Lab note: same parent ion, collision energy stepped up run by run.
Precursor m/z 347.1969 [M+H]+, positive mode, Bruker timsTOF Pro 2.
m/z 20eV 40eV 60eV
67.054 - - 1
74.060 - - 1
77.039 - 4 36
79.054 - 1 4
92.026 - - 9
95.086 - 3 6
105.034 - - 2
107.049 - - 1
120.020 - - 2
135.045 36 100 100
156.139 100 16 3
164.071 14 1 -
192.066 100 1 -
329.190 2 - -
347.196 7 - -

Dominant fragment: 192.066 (C10H10NO3+) at low energy, 135.045 (C8H7O2+) at high energy.
{"fragments": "192.066 C10H10NO3+, 164.071 C9H10NO2+, 156.139 C9H18NO+, 135.045 C8H7O2+, 77.039 C6H5+", "formula": "C19H26N2O4", "name": "2-methoxy-N-(2-{1-oxa-4-azaspiro[5.5]undecan-4-yl}-2-oxoethyl)benzamide", "smiles": "COc1ccccc1C(=O)NCC(=O)N1CCOC2(CCCCC2)C1"}
